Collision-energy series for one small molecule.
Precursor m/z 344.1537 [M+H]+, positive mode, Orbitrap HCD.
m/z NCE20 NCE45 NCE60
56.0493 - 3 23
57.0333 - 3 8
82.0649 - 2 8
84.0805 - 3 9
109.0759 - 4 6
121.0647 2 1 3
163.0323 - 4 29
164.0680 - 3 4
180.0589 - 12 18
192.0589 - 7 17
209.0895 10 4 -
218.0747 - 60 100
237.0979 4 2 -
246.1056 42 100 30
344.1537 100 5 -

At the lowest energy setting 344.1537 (C17H22N5OS+) is the base peak; at the highest, 218.0747 (C11H12N3S+) is.
Q: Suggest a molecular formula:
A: C17H21N5OS
Q: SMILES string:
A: CCc1nc(C2CCCCN2c2ncnc3sc(C)c(C)c23)no1
